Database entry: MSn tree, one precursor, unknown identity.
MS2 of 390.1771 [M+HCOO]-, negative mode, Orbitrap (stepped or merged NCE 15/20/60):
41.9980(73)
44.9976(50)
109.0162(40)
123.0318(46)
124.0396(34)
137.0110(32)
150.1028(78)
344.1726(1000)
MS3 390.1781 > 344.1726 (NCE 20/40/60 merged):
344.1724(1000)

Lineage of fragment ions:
C18H24N5O5- -(CH2O2)-> C17H22N5O3-
Based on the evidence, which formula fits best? C17H23N5O3
Name: 3-[4-(5-ETHYL-4H-1,2,4-TRIAZOL-3-YL)PIPERIDINE-1-CARBONYL]-2,6-DIMETHOXYPYRIDINE
Give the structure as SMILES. CCc1nc(C2CCN(C(=O)c3ccc(OC)nc3OC)CC2)n[nH]1
